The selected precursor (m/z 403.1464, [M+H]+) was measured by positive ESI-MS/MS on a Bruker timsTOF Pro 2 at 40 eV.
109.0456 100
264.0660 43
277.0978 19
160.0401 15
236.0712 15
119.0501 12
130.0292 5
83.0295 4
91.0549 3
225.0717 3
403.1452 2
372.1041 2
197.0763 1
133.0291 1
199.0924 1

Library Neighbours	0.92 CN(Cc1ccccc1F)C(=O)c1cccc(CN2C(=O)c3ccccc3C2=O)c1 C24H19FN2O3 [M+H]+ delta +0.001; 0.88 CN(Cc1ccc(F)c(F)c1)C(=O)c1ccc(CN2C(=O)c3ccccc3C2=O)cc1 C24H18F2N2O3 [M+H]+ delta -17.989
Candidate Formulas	C17H25ClFN4O2P (+0.9 ppm), C21H26ClF3S (-1.1 ppm), C24H19FN2O3 (+2.9 ppm), C16H30Cl2FN2O2P (-3.7 ppm), C16H23FN4O5S (+4.5 ppm); 158 CHNOPSFCl formulas within 10 ppm
Formula	C24H19FN2O3
Fragments	264.0660 C16H10NO3+; 130.0292 C8H4NO+; 109.0456 C7H6F+
Name	3-[(1,3-dioxo-2,3-dihydro-1H-isoindol-2-yl)methyl]-N-[(3-fluorophenyl)methyl]-N-methylbenzamide
Smiles	c1ccc(CN(C)C(=O)c2cccc(CN3C(=O)c4ccccc4C3=O)c2)cc1F
